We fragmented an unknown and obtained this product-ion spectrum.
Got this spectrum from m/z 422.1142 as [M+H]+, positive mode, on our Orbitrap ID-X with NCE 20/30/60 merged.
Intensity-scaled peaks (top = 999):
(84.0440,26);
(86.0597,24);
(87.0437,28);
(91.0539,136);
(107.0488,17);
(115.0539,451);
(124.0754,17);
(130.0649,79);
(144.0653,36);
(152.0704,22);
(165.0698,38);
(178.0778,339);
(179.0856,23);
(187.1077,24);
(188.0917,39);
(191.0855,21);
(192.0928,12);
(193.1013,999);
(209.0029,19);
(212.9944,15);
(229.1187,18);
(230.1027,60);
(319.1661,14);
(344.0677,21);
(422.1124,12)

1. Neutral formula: C20H18F3N3O2S
2. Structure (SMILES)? Cn1cc(S(=O)(=O)N2Cc3ccccc3C(c3ccccc3)C2)c(C(F)(F)F)n1
